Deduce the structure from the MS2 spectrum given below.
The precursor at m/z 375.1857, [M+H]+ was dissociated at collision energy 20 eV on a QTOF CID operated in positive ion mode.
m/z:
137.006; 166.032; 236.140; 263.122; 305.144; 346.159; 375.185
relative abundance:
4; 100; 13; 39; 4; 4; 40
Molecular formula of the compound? C19H26N4O2S. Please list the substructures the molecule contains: amide; secondary amine; thiophene. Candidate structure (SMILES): CC(C)c1nc(C2CCCCCN2C(=O)c2cc3c(s2)CCNC3)no1.
